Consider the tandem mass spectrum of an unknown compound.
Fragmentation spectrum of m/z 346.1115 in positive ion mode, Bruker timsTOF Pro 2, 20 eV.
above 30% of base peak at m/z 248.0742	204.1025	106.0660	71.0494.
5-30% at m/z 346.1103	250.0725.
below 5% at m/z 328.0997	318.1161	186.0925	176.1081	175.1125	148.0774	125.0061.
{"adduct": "[M+H]+", "neutral_losses": "CO (carbon monoxide) to 318.1161", "formula": "C18H19NO4S", "smiles": "S(=O)(=O)(Cc1ccccc1NC(=O)C1CCCO1)c1ccccc1"}
